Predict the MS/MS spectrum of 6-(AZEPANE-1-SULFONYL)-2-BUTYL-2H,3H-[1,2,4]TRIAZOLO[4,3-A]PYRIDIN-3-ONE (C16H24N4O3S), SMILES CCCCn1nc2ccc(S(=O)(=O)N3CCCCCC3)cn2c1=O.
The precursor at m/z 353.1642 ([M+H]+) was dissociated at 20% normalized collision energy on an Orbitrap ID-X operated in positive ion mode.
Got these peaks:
BIG PEAKS: 98.0959 [C6H12N+],353.1637 [C16H25N4O3S+]. SMALL PEAKS: 208.1077,256.0747 [C10H14N3O3S+],297.1015 [C12H17N4O3S+].
